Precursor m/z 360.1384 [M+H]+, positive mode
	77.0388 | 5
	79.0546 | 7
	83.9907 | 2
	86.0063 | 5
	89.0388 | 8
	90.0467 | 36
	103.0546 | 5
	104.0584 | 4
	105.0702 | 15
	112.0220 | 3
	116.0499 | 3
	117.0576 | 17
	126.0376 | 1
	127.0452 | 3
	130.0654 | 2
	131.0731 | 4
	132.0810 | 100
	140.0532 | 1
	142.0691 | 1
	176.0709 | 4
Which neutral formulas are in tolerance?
C18H21N3O3S (+2.1 ppm), C15H19F6NO2 (-2.4 ppm), C18H24ClF2NS (+7.0 ppm), C15H17N7O4 (-8.6 ppm), C23H21NOS (-9.1 ppm); 79 CHNOPSFCl formulas within 10 ppm
From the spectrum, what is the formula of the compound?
C18H21N3O3S
Fragment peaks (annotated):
132.0810 C9H10N+; 117.0576 C8H7N+; 103.0546 C8H7+; 90.0467 C7H6+; 89.0388 C7H5+; 86.0063 C3H4NS+; 79.0546 C6H7+; 77.0388 C6H5+
Degrees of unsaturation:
10
Predicted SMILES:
CC(C)(C)c1ncc(C(=O)NCc2ccc(N3CCOC3=O)cc2)s1
Name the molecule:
2-tert-butyl-N-{[4-(2-oxo-1,3-oxazolidin-3-yl)phenyl]methyl}-1,3-thiazole-5-carboxamide
Instrument:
Bruker timsTOF Pro 2
Energy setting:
60 eV
CCS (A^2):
178.7
